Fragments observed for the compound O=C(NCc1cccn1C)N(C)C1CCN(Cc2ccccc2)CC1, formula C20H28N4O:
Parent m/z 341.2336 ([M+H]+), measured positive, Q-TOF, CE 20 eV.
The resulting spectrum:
#m/z,相対強度,帰属
94.0660,999,C6H8N+
172.1125,67,C12H14N+
174.1285,313,C12H16N+
184.1128,21,C13H14N+
205.1707,943,C13H21N2+
231.1492,147,C14H19N2O+
260.1762,270,C15H22N3O+
341.2341,630,C20H29N4O+
